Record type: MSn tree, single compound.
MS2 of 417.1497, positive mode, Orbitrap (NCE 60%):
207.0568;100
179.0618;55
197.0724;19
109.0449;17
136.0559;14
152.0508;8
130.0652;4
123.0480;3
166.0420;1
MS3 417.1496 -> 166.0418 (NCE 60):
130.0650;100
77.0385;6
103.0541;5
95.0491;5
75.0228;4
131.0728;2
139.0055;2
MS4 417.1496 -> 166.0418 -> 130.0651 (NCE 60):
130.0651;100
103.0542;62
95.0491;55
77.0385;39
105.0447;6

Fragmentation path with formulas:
C21H23ClFN4O2+ -(C12H14FN3O2)-> C9H9ClN+ -(ClH)-> C9H8N+
1. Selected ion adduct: [M+H]+
2. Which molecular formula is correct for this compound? C21H22ClFN4O2
3. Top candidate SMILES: O=C(c1cc(N2CCNC2=O)ccc1F)N1CCCN(c2ccccc2Cl)CC1
